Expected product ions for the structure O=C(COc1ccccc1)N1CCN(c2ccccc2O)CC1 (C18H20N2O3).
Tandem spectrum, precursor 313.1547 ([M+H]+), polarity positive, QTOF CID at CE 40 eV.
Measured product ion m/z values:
Peak m/z|RA|Annotation
120.044|999|C7H6NO+
148.076|771|C9H10NO+
77.038|580|C6H5+
107.049|554|C7H7O+
136.076|547|C8H10NO+
146.060|291|C9H8NO+
79.054|264|C6H7+
122.060|241|C7H8NO+
135.068|229|C8H9NO+
176.096|210|C10H12N2O+
179.118|191|C10H15N2O+
160.077|132|C10H10NO+
134.060|131|C8H8NO+
83.073|126|C5H9N+
177.102|120|C10H13N2O+
Collision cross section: 169.7
